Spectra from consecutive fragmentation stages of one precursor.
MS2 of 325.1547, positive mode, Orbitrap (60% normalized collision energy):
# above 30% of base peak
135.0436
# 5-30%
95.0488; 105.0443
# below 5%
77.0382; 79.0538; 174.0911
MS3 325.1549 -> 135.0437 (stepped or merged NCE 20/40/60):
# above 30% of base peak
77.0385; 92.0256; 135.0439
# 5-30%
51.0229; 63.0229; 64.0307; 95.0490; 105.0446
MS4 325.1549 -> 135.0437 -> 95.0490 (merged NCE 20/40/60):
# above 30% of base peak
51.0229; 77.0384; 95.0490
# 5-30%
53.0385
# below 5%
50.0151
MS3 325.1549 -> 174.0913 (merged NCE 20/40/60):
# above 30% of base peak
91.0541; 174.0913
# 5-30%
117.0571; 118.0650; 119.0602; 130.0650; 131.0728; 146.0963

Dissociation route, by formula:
C19H21N2O3+ -(C11H14N2O)-> C8H7O2+ -(C2O)-> C6H7O+
C19H21N2O3+ -(C8H9NO2)-> C11H12NO+
What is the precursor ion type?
[M+H]+
Deduce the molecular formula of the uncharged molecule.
C19H20N2O3
Structure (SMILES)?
COc1ccccc1C(=O)NC1CCN(c2ccc(C)cc2)C1=O
